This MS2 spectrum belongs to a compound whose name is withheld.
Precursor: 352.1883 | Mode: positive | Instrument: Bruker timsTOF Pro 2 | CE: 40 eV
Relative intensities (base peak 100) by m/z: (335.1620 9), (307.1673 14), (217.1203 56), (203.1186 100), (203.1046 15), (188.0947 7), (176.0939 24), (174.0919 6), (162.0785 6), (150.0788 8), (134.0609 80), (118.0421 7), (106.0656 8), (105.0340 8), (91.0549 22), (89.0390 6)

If [M+H]+ is correct, the neutral compound is 352.1883 - 1.0073 = 351.1810 Da.
Elemental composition C18H21N7O (+0.8 ppm, RDBE 12), picked from 42 formulas within 10 ppm.
Working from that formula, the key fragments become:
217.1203 C10H13N6+, loss of C8H9NO
203.1186 C12H15N2O+, loss of C6H7N5
176.0939 C8H10N5+, loss of C10H12N2O
134.0609 C8H8NO+, loss of C10H14N6
91.0549 C7H7+, loss of C11H15N7O; benzyl/tropylium
Fragmentation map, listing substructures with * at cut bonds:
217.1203 *N1CCN(c2cc(C)nc3ncnn23)CC1
134.0609 *C(=O)c1ccc(CN)cc1
91.0549 *Cc1ccc(*)cc1
Note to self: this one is Cc1cc(N2CCN(C(=O)c3ccc(CN)cc3)CC2)n2ncnc2n1, C18H21N7O.
